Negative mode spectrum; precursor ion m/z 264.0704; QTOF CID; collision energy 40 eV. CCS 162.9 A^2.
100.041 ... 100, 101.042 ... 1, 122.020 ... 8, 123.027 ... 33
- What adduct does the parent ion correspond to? [M-H]-
- Which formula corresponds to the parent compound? C13H15NO3S
- Give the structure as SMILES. Cc1ccccc1SCC(=O)NC1(C(=O)O)CC1
